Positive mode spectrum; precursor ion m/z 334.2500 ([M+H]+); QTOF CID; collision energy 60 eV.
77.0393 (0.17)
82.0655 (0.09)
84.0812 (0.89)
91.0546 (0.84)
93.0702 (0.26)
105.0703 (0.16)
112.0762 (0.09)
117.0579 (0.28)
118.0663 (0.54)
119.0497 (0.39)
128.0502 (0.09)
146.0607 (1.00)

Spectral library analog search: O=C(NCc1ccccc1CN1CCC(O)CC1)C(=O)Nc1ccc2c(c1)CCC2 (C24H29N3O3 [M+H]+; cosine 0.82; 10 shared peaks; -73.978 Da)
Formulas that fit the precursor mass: C16H32FN3O3 (-0.1 ppm), C19H31N3O2 (+3.3 ppm), C16H35N3O2S (-6.8 ppm), C12H28FN9O (+7.9 ppm), C24H31N (-8.8 ppm); 10 CHNOPSFCl formulas within 10 ppm
Molecular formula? C19H31N3O2
What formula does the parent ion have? C19H32N3O2+
Interpreted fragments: 146.0607 C9H8NO+; 119.0497 C8H7O+; 118.0663 C8H8N+; 117.0579 C8H7N+; 93.0702 C7H9+; 91.0546 C7H7+; 84.0812 C5H10N+; 77.0393 C6H5+
Diagnostic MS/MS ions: 91.0546 = benzyl/tropylium; 84.0812 = tetrahydropyridinium (piperidine type); 77.0393 = phenyl
DBE: 6
SMILES: CC(C)OCc1ccccc1CNC(=O)N1CCCC(N(C)C)C1
